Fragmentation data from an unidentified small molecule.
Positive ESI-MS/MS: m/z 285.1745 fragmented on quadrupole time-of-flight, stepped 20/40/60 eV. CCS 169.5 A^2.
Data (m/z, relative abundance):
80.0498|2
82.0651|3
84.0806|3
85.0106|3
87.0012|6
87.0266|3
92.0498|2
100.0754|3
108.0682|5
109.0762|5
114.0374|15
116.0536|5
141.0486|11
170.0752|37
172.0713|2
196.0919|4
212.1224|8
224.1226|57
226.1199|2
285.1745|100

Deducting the [M+H]+ adduct from the precursor gives 285.1745 - 1.0073 = 284.1672 Da.
Exam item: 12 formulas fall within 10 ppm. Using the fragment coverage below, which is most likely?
C13H24N4OS +0.5 ppm, 97%
C12H26ClFN2O2 +1.9 ppm, 66%
C11H26FN2O3P +2.5 ppm, 71%
C10H22F2N4O3 +4.3 ppm, 65%
C13H21FN4O2 +8.3 ppm, 72%
Under C13H24N4OS, m/z 141.0486 reads as C6H9N2S+; under C13H21FN4O2 it has no valid formula.
Since C13H24N4OS explains more fragment intensity than any rival, it was chosen (+0.5 ppm, RDBE 4).
Can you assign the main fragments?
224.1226 C11H18N3S+, loss of C2H7NO
212.1224 C10H18N3S+, loss of C3H7NO
196.0919 C9H14N3S+, loss of C4H11NO
170.0752 C7H12N3S+, loss of C6H13NO
141.0486 C6H9N2S+, loss of C7H16N2O
109.0762 C6H9N2+, loss of C7H16N2OS
108.0682 C6H8N2+, loss of C7H17N2OS
87.0012 C2H3N2S+, loss of C11H22N2O
84.0806 C5H10N+, loss of C8H15N3OS; tetrahydropyridinium (piperidine type)
Substructures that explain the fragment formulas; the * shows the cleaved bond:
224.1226 *C1CCN(c2nc(C(C)(C)C)ns2)CC1
212.1224 *CCN(CC*)c1nc(C(C)(C)C)ns1
141.0486 *c1nc(C(C)(C)C)ns1
109.0762 *CNC1CCN(*)CC1
The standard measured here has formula C13H24N4OS and structure CC(C)(C)c1nsc(N2CCC(NCCO)CC2)n1.
